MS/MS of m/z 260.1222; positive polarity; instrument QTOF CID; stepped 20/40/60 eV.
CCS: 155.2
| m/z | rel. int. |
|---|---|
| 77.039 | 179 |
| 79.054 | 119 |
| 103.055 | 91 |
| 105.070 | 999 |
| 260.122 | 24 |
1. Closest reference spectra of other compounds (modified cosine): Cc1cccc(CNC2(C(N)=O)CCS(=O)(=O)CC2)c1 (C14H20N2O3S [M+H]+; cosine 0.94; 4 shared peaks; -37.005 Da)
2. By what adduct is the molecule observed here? [M+H]+
3. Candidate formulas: C9H20F2NO3P (+0.1 ppm), C14H17N3S (+2.3 ppm), C13H19ClFNO (+3.9 ppm), C12H19FNO2P (+4.6 ppm), C11H15F2N3O2 (+6.5 ppm); 15 CHNOPSFCl formulas within 10 ppm
4. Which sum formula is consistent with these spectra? C14H17N3S
5. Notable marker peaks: 77.039 = phenyl
6. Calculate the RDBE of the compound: 8
7. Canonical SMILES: C=CCn1c(C)nnc1SCc1ccccc1C
